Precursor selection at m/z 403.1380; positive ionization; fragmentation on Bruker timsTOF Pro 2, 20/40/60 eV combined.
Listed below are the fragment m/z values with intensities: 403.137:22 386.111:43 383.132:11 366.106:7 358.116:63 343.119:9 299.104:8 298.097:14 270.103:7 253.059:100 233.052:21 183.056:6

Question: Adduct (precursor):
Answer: [M+H]+
Question: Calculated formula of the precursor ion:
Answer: C20H18F3N4O2+
Question: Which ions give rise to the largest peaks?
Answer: 386.111 C20H15F3N3O2+, 383.132 C20H17F2N4O2+, 358.116 C19H15F3N3O+, 343.119 C20H15N4O2+, 298.097 C19H12N3O+, 270.103 C18H12N3+, 253.059 C12H8F3N2O+, 233.052 C12H7F2N2O+
Question: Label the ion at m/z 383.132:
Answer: C20H17F2N4O2+
Question: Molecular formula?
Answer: C20H17F3N4O2
Question: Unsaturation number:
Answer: 13
Question: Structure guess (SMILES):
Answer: Cc1ccccc1-n1ncc(C(=O)Nc2ccc(CC(N)=O)cc2)c1C(F)(F)F
